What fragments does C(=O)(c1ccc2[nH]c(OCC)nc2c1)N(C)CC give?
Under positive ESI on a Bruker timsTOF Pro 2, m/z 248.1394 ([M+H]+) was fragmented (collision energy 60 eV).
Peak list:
105.045 (100, C6H5N2+), 133.040 (38, C7H5N2O+), 78.034 (23), 161.035 (5, C8H5N2O2+), 106.029 (4), 104.037 (3, C6H4N2+)
CCS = 158.8
